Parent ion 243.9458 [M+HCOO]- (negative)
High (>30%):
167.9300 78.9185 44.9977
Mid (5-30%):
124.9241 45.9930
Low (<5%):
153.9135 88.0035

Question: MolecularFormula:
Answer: C3H6BrNO4
Question: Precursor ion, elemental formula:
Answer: C4H7BrNO6-
Question: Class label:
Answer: Allyl-type 1,3-dipolar organic compounds / Organic nitro compounds
Question: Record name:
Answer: bronopol
Question: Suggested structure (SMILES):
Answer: O=[N+]([O-])C(Br)(CO)CO
Question: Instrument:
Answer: Orbitrap ID-X
Question: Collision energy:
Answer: NCE 20%
